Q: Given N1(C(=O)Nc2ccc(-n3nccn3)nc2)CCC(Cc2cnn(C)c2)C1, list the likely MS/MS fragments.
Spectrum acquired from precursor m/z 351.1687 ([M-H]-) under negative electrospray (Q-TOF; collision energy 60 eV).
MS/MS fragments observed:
89.014[76](C5HN2-) 90.023[68](C5H2N2-) 107.025[30] 108.021[41] 118.016[64] 159.031[100] 160.063[34](C7H6N5-) 186.042[45](C8H4N5O-)
